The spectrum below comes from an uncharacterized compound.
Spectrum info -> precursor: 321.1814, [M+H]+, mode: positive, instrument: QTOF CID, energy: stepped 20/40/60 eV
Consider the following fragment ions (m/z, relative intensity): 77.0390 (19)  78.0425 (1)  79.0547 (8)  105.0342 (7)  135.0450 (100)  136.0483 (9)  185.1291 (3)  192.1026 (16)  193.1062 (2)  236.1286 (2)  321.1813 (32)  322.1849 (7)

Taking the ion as [M+H]+, the neutral mass is 321.1814 - 1.0073 = 320.1741 Da.
Candidate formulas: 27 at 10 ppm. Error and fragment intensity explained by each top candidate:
C17H24N2O4 +1.6 ppm, 95%
C15H21FN6O -6.1 ppm, 88%
C8H23F3N8S +7.1 ppm, 75%
C17H25ClN4 -8.3 ppm, 77%
C13H20N8O2 +10.0 ppm, 91%
Preferred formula C17H24N2O4 -- +1.6 ppm, RDBE 7, strongest fragment support.
Fragment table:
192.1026 C11H14NO2+, loss of C6H11NO2
135.0450 C8H7O2+, loss of C9H18N2O2
105.0342 C7H5O+, loss of C10H20N2O3
79.0547 C6H7+, loss of C11H18N2O4
77.0390 C6H5+, loss of C11H20N2O4; phenyl
Substructures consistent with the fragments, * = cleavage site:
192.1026 *CN(CC)Cc1cccc2c1OCO2
135.0450 *Cc1cccc2c1OCO2
Result: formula C17H24N2O4, SMILES N(CC)(CC(=O)NCC1CCCO1)Cc1cccc2c1OCO2
Exact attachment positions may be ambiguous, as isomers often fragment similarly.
